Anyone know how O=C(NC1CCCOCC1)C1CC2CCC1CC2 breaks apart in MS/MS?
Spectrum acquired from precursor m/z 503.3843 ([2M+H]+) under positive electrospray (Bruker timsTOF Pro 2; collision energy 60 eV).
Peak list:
-----
81.071 <9> (C6H9+)
99.081 <14> (C6H11O+)
109.102 <100> (C8H13+)
116.108 <42> (C6H14NO+)
137.097 <7> (C9H13O+)
154.125 <2> (C9H16NO+)
252.196 <33> (C15H26NO2+)
-----
